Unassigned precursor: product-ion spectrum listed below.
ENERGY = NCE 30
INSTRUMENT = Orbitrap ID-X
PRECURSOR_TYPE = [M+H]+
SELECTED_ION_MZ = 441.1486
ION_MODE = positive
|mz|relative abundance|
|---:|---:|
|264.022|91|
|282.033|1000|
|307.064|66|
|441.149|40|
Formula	C23H22ClFN4O2
Smiles	Cc1ccncc1N1CCN(C(=O)c2cn(C3CC3)c3cc(Cl)c(F)cc3c2=O)CC1
